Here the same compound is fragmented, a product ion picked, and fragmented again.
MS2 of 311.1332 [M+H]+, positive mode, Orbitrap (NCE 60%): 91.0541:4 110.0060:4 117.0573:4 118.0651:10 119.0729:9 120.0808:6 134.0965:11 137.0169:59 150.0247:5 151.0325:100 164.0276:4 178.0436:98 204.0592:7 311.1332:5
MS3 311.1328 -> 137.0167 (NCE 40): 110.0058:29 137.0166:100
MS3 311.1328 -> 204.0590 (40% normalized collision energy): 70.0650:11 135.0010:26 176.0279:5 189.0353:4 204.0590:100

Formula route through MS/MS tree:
C17H19N4S+ -(C11H14N2)-> C6H5N2S+
C17H19N4S+ -(C7H9N)-> C10H10N3S+
- MolecularFormula: C17H18N4S
- Can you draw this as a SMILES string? c1cc2ncnc(N3CCN(c4cccc(C)c4)CC3)c2s1
- Name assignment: 1-(3-methylphenyl)-4-{thieno[3,2-d]pyrimidin-4-yl}piperazine
